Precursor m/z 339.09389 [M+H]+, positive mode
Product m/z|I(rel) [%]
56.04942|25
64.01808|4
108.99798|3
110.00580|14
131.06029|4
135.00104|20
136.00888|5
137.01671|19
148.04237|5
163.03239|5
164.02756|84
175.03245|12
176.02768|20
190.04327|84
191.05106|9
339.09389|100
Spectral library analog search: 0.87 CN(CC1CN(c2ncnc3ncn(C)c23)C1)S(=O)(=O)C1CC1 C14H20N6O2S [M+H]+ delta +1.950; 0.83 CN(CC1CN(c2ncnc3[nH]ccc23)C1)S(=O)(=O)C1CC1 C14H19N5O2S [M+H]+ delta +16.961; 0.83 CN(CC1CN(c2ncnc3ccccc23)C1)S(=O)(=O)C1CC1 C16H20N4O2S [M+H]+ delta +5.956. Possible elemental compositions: C13H14N4O7 (+1.1 ppm), C14H18N4O2S2 (-1.5 ppm), C15H24Cl2O2S (-2.3 ppm), C22H11FN2O (+3.2 ppm), C10H21ClF2N2O4S (-3.7 ppm); 53 CHNOPSFCl formulas within 5 ppm. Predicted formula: C14H18N4O2S2. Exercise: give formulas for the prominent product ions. 190.04327 C9H8N3S+; 164.02756 C7H6N3S+; 56.04942 C3H6N+. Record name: N-methyl-N-[(1-{thieno[3,2-d]pyrimidin-4-yl}azetidin-3-yl)methyl]cyclopropanesulfonamide. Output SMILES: CN(CC1CN(c2ncnc3ccsc23)C1)S(=O)(=O)C1CC1. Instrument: Orbitrap ID-X, MSn scans merged into one pseudo-MS2. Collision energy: stepped or merged NCE 20/40/45/60.
